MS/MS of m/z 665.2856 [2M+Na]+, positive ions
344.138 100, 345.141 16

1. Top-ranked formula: C19H19N3O2
2. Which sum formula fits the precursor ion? C38H38N6NaO4+
3. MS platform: Bruker timsTOF Pro 2
4. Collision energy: 20 eV
5. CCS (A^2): 251.6
